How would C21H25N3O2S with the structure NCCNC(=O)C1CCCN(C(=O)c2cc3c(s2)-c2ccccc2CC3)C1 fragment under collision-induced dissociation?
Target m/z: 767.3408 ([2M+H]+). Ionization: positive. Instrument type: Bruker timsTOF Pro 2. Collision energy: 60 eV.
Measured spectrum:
MZ RelativeIntensity label
366.165 63 C21H24N3OS+
324.105 13 C19H18NO2S+
285.106 2 C16H17N2OS+
273.107 10 C15H17N2OS+
256.080 6 C15H14NOS+
213.038 100 C13H9OS+
198.124 11 C9H16N3O2+
181.098 8 C9H13N2O2+
180.113 3 C9H14N3O+
154.135 15 C8H16N3+
97.076 2 C5H9N2+
CCS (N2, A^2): 264.7
